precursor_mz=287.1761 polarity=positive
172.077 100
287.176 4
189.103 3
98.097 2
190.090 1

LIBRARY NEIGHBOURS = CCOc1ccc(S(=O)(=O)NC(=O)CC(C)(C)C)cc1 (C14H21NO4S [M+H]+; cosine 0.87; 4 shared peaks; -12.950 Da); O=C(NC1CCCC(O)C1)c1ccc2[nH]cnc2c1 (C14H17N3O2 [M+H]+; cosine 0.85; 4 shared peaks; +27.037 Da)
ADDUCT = [M+H]+
NEUTRAL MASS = 286.1681
CANDIDATE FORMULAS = C14H23FN2O3 (-1.6 ppm), C17H22N2O2 (+2.4 ppm), C14H26ClF3 (+4.6 ppm), C10H19FN8O (+7.8 ppm); 16 CHNOPSFCl formulas within 10 ppm
FORMULA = C17H22N2O2
SMILES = CCn1cc(C(=O)NC2(CO)CCCC2)c2ccccc21
INSTRUMENT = Bruker timsTOF Pro 2
COLLISION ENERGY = 20 eV
CCS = 170.7
